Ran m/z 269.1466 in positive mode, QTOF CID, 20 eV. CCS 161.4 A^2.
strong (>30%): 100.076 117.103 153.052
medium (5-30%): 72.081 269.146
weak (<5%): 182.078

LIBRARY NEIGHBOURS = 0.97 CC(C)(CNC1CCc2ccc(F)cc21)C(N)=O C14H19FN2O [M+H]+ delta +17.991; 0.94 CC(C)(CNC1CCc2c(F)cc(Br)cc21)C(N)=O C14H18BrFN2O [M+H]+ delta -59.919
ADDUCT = [M+H]+
CANDIDATE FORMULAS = C14H18F2N2O (+2.3 ppm), C8H20N4O6 (+3.9 ppm), C8H21ClN6O2 (-7.9 ppm); 16 CHNOPSFCl formulas within 10 ppm
FORMULA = C14H18F2N2O
PRECURSOR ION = C14H19F2N2O+
FRAGMENTS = 182.078 C10H10F2N+, 153.052 C9H7F2+, 117.103 C5H13N2O+, 100.076 C5H10NO+, 72.081 C4H10N+
GROUPS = amide, secondary amine, benzene ring, aryl fluoride
SMILES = CC(C)(CNC1CCc2c(F)cc(F)cc21)C(N)=O
